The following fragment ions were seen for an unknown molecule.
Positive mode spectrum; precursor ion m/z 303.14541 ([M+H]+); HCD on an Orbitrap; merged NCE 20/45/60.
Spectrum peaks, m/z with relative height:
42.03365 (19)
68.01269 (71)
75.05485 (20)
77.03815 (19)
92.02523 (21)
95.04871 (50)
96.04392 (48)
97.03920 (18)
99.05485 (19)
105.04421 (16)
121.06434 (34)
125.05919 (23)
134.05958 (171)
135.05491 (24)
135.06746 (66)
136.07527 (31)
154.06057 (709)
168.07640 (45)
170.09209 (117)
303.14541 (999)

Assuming [M+H]+, subtracting the adduct gives 303.14541 - 1.0073 = 302.1381 Da for the neutral.
Entry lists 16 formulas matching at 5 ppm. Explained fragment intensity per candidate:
C15H18N4O3 +0.8 ppm, 100%
C12H19FN4O4 -3.0 ppm, 100%
C9H19N8O2P +4.2 ppm, 100%
Coverage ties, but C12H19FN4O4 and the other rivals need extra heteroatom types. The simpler C15H18N4O3 is right (+0.8 ppm; RDBE 9).
My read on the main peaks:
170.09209 C7H12N3O2+, loss of C8H7NO
168.07640 C7H10N3O2+, loss of C8H9NO
154.06057 C6H8N3O2+, loss of C9H11NO
136.07527 C8H10NO+, loss of C7H9N3O2
134.05958 C8H8NO+, loss of C7H11N3O2
95.04871 C6H7O+, loss of C9H12N4O2
Product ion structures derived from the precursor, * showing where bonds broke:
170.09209 *N(CC)c1cc(=O)n(C)c(=O)[nH]1
168.07640 *N(CC)c1cc(=O)n(C)c(=O)[nH]1
136.07527 *N=Cc1ccc(OC)cc1
134.05958 *N=Cc1ccc(OC)cc1
The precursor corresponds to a C15H18N4O3 species with structure O=c1cc(N(CC)N=Cc2ccc(OC)cc2)[nH]c(=O)n1C.
